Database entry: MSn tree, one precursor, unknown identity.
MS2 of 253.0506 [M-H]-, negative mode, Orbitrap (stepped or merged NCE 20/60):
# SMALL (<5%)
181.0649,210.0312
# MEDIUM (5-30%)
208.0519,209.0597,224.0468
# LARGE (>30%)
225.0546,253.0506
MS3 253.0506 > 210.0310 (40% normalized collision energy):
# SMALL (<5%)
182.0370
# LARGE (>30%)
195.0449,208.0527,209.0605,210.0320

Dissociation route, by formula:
C15H9O4- -(C2H3O)-> C13H6O3-
- Predicted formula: C15H10O4
- Chemical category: Benzenoids / Anthracenes
- Chemical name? Rubiadin
- Any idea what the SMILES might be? Cc1c(O)cc2c(c1O)C(=O)c1ccccc1C2=O
- Which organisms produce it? Morinda citrifolia, Rubia tinctorum, Rubia cordifolia and 27 more
